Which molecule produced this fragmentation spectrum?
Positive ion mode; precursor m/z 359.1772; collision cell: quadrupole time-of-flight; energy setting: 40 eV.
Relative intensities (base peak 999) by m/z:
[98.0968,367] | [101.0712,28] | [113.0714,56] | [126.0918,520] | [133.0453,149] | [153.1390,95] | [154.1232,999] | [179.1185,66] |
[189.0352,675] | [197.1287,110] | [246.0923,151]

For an [M+H]+ ion, the uncharged species has mass 359.1772 - 1.0073 = 358.1699 Da.
67 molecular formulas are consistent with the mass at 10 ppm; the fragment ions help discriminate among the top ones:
C20H23FN2O3 +1.8 ppm, 92%
C13H31N2O5PS +2.2 ppm, 85%
C10H21F3N8O3 +2.9 ppm, 89%
With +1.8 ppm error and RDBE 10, C20H23FN2O3 fits the fragments better than the alternatives.
My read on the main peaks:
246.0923 C14H13FNO2+, loss of C6H11NO
197.1287 C10H17N2O2+, loss of C10H7FO
189.0352 C11H6FO2+, loss of C9H18N2O
154.1232 C9H16NO+, loss of C11H8FNO2
133.0453 C9H6F+, loss of C11H18N2O3
126.0918 C7H12NO+, loss of C13H12FNO2
98.0968 C6H12N+, loss of C14H12FNO3
Cleaved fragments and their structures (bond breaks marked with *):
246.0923 *CCCNC(=O)c1ccc(-c2ccc(F)cc2)o1
197.1287 *C(=O)NCCCN1CCCCCC1=O
189.0352 *C(=O)c1ccc(-c2ccc(F)cc2)o1
154.1232 *CCCN1CCCCCC1=O
Identified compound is 5-(4-fluorophenyl)-N-[3-(2-oxoazepan-1-yl)propyl]furan-2-carboxamide; C20H23FN2O3; O=C(NCCCN1CCCCCC1=O)c1ccc(-c2ccc(F)cc2)o1
